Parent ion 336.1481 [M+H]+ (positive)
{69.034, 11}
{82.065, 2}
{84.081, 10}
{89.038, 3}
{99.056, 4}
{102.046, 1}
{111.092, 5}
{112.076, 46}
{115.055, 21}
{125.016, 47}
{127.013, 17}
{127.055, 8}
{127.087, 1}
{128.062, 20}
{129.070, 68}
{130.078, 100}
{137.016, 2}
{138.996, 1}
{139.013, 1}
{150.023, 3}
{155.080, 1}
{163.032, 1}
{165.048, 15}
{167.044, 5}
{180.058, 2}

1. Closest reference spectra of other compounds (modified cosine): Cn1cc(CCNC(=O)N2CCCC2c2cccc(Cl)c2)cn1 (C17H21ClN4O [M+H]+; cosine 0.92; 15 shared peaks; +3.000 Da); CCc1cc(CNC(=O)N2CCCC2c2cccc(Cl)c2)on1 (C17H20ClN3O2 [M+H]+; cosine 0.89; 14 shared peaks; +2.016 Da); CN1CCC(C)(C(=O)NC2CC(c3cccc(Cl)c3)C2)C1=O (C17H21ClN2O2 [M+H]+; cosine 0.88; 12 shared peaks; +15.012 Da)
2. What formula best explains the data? C17H22ClN3O2
3. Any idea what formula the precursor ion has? C17H23ClN3O2+
4. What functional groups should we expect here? lactam; urea; benzene ring; pyrrolidine; aryl chloride
5. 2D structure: O=C1CCCN1CCNC(=O)N1CCCC1c1cccc(Cl)c1
6. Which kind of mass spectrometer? Bruker timsTOF Pro 2
7. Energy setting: 60 eV
8. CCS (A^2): 179.3
